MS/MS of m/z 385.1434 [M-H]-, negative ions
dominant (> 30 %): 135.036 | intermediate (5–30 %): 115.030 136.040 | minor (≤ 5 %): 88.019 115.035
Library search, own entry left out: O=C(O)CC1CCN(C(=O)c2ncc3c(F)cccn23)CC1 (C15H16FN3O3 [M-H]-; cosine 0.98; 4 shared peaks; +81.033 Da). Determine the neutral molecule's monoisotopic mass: 386.1503. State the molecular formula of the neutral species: C18H19FN6O3. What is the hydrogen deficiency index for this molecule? 12. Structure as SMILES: Cn1c(N2CCC(NC(=O)c3ncc4c(F)cccn34)C2)cc(=O)n(C)c1=O. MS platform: Bruker timsTOF Pro 2. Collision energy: 40 eV. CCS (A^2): 196.2.
